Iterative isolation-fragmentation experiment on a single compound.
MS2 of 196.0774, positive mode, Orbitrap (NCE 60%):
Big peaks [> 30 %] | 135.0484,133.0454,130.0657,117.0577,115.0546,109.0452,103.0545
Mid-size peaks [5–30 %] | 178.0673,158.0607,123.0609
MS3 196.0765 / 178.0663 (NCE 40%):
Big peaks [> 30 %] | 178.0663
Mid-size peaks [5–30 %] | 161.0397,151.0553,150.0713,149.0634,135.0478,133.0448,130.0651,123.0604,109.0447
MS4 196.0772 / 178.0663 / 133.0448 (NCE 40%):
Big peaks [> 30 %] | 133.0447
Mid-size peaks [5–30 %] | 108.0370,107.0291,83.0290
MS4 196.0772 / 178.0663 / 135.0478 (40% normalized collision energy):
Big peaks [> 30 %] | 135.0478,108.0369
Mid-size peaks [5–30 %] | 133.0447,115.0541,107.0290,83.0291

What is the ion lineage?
C10H11FNO2+, minus H2O gives C10H9FNO+, minus CH3NO gives C9H6F+
C10H11FNO2+, minus H2O gives C10H9FNO+, minus C2H3O gives C8H6FN+
Question: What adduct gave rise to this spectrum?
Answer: [M+H]+
Question: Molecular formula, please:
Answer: C10H10FNO2
Question: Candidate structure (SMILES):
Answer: O=C(O)c1ccc(F)c2c1CNCC2
